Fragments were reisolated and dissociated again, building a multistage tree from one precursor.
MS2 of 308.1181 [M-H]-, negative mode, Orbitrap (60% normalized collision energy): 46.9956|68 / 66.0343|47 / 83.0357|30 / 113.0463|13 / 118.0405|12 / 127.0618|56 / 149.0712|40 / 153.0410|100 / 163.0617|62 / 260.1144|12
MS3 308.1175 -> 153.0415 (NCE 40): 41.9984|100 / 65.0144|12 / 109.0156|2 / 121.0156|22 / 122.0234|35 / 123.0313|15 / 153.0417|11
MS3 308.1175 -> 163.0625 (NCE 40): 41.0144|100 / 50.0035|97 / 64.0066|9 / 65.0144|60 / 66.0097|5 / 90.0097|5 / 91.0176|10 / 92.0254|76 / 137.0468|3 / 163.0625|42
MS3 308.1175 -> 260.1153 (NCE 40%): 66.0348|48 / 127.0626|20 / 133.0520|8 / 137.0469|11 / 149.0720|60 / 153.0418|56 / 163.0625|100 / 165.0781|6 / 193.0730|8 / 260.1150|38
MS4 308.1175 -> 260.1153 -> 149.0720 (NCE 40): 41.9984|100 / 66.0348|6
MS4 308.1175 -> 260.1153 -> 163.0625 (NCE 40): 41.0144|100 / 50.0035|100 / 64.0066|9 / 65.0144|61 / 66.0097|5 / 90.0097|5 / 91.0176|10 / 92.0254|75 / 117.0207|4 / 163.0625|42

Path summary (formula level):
C13H18N5O2S- -(C8H13NS)-> C5H5N4O2-
C13H18N5O2S- -(C6H11NOS)-> C7H7N4O-
C13H18N5O2S- -(CH4S)-> C12H14N5O2- -(C4H5N3O)-> C8H9N2O-
C13H18N5O2S- -(CH4S)-> C12H14N5O2- -(C5H7NO)-> C7H7N4O-
{"formula": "C13H19N5O2S", "smiles": "COCc1nc(NC(=O)C(CCSC)n2cccc2)n[nH]1"}
